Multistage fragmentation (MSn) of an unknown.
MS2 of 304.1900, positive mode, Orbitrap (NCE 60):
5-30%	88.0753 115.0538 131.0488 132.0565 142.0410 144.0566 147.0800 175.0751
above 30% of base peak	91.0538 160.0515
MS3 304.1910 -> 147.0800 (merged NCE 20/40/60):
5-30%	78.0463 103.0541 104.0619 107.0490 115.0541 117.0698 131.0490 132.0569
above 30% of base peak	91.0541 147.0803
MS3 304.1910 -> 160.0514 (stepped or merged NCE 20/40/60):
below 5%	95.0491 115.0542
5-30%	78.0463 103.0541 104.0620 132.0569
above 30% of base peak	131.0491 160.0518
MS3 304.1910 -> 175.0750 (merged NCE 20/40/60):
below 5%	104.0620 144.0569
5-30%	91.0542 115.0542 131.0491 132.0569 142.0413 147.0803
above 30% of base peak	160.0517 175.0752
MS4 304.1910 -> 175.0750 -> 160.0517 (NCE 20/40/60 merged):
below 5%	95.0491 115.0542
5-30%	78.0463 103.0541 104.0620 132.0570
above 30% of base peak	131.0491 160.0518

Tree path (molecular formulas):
C18H26NO3+ -(C8H15NO2)-> C10H11O+
C18H26NO3+ -(C8H18NO)-> C10H8O2+
C18H26NO3+ -(C7H15NO)-> C11H11O2+ -(CH3)-> C10H8O2+
Q: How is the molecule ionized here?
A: [M+H]+
Q: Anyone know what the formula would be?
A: C18H25NO3
Q: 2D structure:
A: COc1ccc(C2CC2C(=O)N2CCC(C)OC(C)C2)cc1
Q: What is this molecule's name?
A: (2RS,7SR)-4-[(1RS&,2RS&)-2-(4-methoxyphenyl)cyclopropanecarbonyl]-2,7-dimethyl-1,4-oxazepane
